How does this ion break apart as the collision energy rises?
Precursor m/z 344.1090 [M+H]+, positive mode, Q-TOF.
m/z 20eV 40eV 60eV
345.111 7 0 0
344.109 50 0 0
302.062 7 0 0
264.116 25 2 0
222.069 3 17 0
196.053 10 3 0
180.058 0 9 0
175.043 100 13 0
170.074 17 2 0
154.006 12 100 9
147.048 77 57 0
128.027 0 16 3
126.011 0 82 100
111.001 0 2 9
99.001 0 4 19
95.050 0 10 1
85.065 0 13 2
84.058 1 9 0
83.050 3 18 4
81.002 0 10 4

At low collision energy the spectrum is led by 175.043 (C7H11O3S+); at high energy, 126.011 (C6H5ClN+) takes over.
1. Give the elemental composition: C16H22ClNO3S
2. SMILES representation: CC(C)N(C(=O)CC1(CS(C)(=O)=O)CC1)c1ccc(Cl)cc1
